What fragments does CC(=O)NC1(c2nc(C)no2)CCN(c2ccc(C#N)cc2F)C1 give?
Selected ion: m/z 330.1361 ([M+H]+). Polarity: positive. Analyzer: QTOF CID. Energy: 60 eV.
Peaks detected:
# STRONG (>30%)
83.025, 140.050, 147.036, 149.051, 187.067
# MEDIUM (5-30%)
102.034, 133.046, 160.057, 167.061, 176.062, 186.059, 204.094
